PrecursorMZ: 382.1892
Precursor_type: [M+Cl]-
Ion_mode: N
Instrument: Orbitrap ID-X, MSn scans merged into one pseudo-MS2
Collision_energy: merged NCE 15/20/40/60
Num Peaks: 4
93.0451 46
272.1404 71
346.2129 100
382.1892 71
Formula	C19H29N3O3
Neutral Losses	ClH (hydrogen chloride) to 346.2129
Groups	amide; carbamate; pyridine
Smiles	CC(NC(=O)OC(C)(C)C)C1CCC(C(=O)Nc2ccncc2)CC1
